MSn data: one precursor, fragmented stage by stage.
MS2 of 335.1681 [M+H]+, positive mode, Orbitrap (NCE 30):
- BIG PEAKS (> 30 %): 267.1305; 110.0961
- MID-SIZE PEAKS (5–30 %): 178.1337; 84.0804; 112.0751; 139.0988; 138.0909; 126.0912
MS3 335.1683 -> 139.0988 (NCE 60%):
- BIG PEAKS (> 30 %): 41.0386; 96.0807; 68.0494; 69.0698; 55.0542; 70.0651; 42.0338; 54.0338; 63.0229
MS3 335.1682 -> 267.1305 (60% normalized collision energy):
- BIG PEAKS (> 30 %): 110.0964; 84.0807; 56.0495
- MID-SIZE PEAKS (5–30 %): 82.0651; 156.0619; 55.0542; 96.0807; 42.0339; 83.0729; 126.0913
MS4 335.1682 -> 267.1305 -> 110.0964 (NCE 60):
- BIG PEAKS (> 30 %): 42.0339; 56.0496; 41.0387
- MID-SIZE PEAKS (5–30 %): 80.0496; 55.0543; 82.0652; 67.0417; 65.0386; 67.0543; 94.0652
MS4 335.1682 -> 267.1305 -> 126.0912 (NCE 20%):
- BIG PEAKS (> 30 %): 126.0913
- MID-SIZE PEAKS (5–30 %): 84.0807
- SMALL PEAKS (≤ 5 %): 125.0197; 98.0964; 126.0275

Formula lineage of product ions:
C17H21F2N4O+ -(C3H4N2)-> C14H17F2N2O+ -(C7H5F2NO)-> C7H12N+
C17H21F2N4O+ -(C3H4N2)-> C14H17F2N2O+ -(C7H5F2N)-> C7H12NO+
{"formula": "C17H20F2N4O", "smiles": "CC(C(=O)Nc1ccc(F)c(F)c1)N1CCCC(n2cccn2)C1"}
